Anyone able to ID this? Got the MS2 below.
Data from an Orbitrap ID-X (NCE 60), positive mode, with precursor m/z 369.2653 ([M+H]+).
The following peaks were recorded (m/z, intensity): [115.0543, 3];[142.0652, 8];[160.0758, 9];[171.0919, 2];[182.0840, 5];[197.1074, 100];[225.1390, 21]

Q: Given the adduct [M+H]+, what is the neutral mass? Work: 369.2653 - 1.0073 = 368.2580 Da.
12 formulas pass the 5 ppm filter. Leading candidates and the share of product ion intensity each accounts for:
C22H32N4O +1.1 ppm, 100%
C12H30F2N10O +2.2 ppm, 82%
C14H36N6O3S +2.9 ppm, 14%
Fragments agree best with C22H32N4O, which has 9 rings plus double bonds and a +1.1 ppm error.
Observed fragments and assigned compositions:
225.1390 C15H17N2+, loss of C7H16N2O
197.1074 C13H13N2+, loss of C9H20N2O
182.0840 C12H10N2+, loss of C10H23N2O
142.0652 C10H8N+, loss of C12H25N3O
Observed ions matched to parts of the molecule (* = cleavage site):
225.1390 *Cc1cc2ccccc2nc1N1CCCCC1
142.0652 *Cc1cc2ccccc2nc1*
These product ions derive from OC(CNCc1cc2ccccc2nc1N1CCCCC1)CN1CCCC1, molecular formula C22H32N4O.
